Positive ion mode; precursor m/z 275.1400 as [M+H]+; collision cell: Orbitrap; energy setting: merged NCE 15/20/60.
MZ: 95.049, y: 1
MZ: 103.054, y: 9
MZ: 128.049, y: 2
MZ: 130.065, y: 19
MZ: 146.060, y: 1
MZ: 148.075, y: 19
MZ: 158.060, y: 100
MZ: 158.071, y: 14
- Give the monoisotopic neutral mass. 274.1317
- Candidate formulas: C10H21F3N2OS (+0.2 ppm), C8H18N8OS (+1.1 ppm), C14H23ClO3 (-3.1 ppm), C15H18N2O3 (+3.6 ppm); 9 CHNOPSFCl formulas within 5 ppm
- Which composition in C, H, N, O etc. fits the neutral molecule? C15H18N2O3
- Fragment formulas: 158.060 C10H8NO+, 130.065 C9H8N+
- How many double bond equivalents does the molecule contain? 8
- Which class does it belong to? Organic acids and derivatives > Carboxylic acids and derivatives
- SMILES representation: CC(C)C(NC(=O)c1ccc2c(ccn2C)c1)C(=O)O
